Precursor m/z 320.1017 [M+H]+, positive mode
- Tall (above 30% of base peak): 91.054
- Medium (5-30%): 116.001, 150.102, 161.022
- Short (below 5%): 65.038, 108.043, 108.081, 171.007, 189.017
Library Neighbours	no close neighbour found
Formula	C13H14ClN7O
Name	Benzamil
Smiles	NC(=NCc1ccccc1)NC(=O)c1nc(Cl)c(N)nc1N
Instrument	Orbitrap ID-X
Collision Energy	NCE 60
